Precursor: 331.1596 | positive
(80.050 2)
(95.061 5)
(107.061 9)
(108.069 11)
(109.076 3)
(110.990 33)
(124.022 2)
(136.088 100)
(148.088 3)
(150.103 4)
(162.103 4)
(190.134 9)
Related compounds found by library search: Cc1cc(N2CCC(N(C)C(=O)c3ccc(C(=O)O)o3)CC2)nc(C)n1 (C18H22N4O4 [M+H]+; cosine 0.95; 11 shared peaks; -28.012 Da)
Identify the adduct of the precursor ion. [M+H]+
Monoisotopic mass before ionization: 330.1514
Candidate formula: C17H22N4OS
RDBE: 9
Proposed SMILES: Cc1cc(N2CCC(N(C)C(=O)c3cccs3)CC2)nc(C)n1
Which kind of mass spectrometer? Bruker timsTOF Pro 2
Energy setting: 60 eV
Collision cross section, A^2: 183.5
